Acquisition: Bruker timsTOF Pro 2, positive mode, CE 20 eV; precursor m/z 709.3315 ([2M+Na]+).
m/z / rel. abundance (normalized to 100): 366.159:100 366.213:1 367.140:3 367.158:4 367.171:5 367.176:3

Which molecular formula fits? C19H22FN3O2. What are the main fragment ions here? 366.159 C19H22FN3NaO2+.
